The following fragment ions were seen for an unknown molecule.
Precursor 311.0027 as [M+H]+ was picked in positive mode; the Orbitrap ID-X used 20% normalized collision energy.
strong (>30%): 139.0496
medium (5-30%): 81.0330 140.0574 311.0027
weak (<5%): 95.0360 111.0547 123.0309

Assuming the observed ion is [M+H]+, M is 311.0027 - 1.0073 = 309.9954 Da.
The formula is C12H11BrN2O3 (+0.4 ppm, RDBE 8).
Explained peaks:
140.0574 C6H8N2O2+, loss of C6H4BrO
139.0496 C6H7N2O2+, loss of C6H5BrO
111.0547 C5H7N2O+, loss of C7H5BrO2
95.0360 C5H5NO+, loss of C7H7BrNO2
81.0330 C5H5O+, loss of C7H7BrN2O2
The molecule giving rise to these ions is NNC(=O)c1ccc(COc2ccccc2Br)o1 (C12H11BrN2O3).
